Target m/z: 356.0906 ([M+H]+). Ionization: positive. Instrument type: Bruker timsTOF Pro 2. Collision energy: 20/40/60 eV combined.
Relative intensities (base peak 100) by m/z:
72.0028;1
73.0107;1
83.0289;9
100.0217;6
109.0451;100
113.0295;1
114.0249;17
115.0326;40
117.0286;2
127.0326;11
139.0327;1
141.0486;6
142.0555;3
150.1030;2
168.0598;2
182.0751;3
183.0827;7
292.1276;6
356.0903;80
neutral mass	355.0824
precursor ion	C15H19FN3O2S2+
fragments	115.0326 C4H7N2S+; 114.0249 C4H6N2S+; 109.0451 C7H6F+
diagnostic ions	109.0451 = fluorobenzyl
formula	C15H18FN3O2S2
rdbe	8
groups	aniline nitrogen; sulfonamide; benzene ring; piperazine; thiazole; aryl fluoride
smiles	Cc1csc(N2CCN(S(=O)(=O)Cc3cccc(F)c3)CC2)n1
